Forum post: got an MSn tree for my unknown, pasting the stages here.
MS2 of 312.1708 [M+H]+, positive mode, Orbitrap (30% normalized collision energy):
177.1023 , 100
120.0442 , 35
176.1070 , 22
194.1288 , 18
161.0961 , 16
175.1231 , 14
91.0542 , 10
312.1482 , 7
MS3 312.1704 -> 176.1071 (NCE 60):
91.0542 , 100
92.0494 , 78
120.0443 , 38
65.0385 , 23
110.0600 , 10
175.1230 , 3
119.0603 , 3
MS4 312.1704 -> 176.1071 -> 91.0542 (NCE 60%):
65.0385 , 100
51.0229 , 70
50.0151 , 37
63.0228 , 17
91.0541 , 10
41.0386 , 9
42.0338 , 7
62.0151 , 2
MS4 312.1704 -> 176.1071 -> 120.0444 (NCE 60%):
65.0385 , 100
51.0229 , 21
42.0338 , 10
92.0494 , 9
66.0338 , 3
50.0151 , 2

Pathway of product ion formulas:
C18H22N3O2+ -(C7H8N2O)-> C11H14NO+ -(C4H7NO)-> C7H7+
C18H22N3O2+ -(C7H8N2O)-> C11H14NO+ -(C4H8)-> C7H6NO+
Question: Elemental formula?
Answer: C18H21N3O2
Question: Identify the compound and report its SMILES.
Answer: Cc1ccc(C(=O)NCCCNC(=O)Cc2ccccc2)cn1
